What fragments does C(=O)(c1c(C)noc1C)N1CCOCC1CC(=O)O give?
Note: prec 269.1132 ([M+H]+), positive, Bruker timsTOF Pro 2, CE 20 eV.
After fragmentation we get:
269.1138 3
251.1030 6
209.0927 25
167.0816 2
142.0500 3
128.0711 6
124.0397 100
86.0606 13
82.0295 12
